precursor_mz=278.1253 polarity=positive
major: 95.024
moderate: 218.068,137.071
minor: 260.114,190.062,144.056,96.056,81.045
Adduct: [M+H]+
Candidate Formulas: C12H15N5O3 (+1.9 ppm), C10H12FN9 (-7.0 ppm), C12H15F4N3 (-7.9 ppm); 15 CHNOPSFCl formulas within 10 ppm
Formula: C12H15N5O3
Smiles: CC(C)n1ccc(C(=O)Nc2ccn(CC(=O)O)n2)n1
Instrument: Bruker timsTOF Pro 2
Collision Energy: 40 eV
Ccs: 167.8
